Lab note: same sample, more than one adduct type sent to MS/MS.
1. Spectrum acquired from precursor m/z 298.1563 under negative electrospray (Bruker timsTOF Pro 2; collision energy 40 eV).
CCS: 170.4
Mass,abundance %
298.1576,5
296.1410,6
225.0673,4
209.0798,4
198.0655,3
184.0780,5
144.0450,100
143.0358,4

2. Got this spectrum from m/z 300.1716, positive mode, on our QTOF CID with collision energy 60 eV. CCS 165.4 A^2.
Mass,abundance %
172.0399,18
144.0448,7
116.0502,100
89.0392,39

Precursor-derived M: 299.1636 from 298.1563 as [M-H]-, 299.1643 from 300.1716 as [M+H]+.
formula: C17H21N3O2
fragments: from the [M-H]- precursor, 225.0673 C13H9N2O2-; 144.0450 C9H6NO-
smiles: CC1CN(C(=O)c2cccc3ccc(O)nc23)CC(C)N1C
